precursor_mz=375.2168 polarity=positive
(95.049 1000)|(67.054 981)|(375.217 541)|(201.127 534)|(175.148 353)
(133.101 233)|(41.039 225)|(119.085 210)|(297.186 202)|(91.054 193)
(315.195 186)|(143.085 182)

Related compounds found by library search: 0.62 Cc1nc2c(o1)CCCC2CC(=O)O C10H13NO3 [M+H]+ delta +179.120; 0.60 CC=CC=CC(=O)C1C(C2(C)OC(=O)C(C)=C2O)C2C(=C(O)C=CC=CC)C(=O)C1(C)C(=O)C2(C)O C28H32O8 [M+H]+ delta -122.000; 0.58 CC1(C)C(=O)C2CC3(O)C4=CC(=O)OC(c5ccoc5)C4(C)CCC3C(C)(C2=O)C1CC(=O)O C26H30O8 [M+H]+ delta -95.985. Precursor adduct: [M+H-2H2O]+. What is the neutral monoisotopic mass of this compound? 410.2305. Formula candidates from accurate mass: C22H34O7 (+0.5 ppm), C19H34F3N2O2P (-0.8 ppm), C21H29F3N4O (+3.2 ppm); 37 CHNOPSFCl formulas within 5 ppm. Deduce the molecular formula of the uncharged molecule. C22H34O7. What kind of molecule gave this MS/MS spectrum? Prenol lipids. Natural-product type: Terpenoids > Diterpenoids. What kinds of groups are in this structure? ester, ketone, alcohol. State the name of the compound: Isoforskolin. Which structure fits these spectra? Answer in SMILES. C=CC1(C)CC(=O)C2(O)C(C)(O1)C(O)C(OC(C)=O)C1C(C)(C)CCC(O)C12C. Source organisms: Excoecaria cochinchinensis. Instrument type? Orbitrap ID-X, MSn scans merged into one pseudo-MS2. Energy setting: stepped or merged NCE 20/30/40/60.
